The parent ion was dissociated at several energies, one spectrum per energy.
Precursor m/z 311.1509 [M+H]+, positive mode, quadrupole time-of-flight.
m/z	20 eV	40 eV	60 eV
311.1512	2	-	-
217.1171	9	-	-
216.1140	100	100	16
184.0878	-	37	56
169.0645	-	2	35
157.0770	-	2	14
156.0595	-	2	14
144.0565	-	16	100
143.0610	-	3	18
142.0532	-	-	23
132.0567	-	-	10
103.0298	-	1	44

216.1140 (C12H14N3O+) dominates at low energy and 144.0565 (C8H6N3+) at high energy.
FRAGMENTS: 216.1140 C12H14N3O+; 184.0878 C11H10N3+; 157.0770 C10H9N2+; 144.0565 C8H6N3+; 143.0610 C9H7N2+; 142.0532 C9H6N2+; 132.0567 C7H6N3+; 103.0298 C6H3N2+
FORMULA: C17H18N4O2
SMILES: COC1CC(COc2cccnc2)N(c2cccc(C#N)n2)C1
